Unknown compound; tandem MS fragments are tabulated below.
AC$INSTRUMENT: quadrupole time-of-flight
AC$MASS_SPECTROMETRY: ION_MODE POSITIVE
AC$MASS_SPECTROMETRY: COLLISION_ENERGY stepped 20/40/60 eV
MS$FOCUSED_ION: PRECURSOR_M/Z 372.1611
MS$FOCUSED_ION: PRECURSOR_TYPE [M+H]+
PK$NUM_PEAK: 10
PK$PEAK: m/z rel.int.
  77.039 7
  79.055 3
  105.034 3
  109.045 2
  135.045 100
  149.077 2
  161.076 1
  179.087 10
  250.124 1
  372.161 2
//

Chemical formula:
C21H22FNO4
Which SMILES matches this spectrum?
c1ccc(F)cc1C1(C(=O)N(C)Cc2ccc3c(c2)OCO3)CCOCC1
